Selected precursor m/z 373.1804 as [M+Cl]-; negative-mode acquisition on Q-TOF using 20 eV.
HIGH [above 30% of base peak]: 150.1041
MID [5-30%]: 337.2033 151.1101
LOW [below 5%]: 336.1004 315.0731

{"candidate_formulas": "C20H26N4O (+1.0 ppm), C15H26F4N4 (+4.8 ppm), C16H34O5S (-5.0 ppm), C17H30N4OS (-9.0 ppm); 26 CHNOPSFCl formulas within 10 ppm", "formula": "C20H26N4O", "fragments": "337.2033 C20H25N4O-; 150.1041 C8H12N3-", "groups": "urea, benzene ring, piperidine, imidazole", "smiles": "O=C(NC(c1ccccc1)C1CCC1)N1CCCC(c2ncc[nH]2)C1"}
